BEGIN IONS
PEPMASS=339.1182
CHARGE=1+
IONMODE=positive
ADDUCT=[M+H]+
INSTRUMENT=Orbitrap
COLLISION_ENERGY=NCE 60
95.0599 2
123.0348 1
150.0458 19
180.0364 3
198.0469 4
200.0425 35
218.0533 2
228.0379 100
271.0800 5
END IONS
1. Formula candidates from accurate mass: C8H21ClF2N6O2S (+1.8 ppm), C14H13F3N6O (+1.9 ppm), C10H18F4N2O6 (+2.4 ppm), C12H18N8S2 (+4.0 ppm), C16H22N2O2S2 (-4.0 ppm); 39 CHNOPSFCl formulas within 5 ppm
2. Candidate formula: C14H13F3N6O
3. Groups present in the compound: amide, pyridine, pyrazole, trifluoromethyl
4. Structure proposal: Cn1nc(C(F)(F)F)c2cc(C(=O)NCCn3cccn3)cnc21
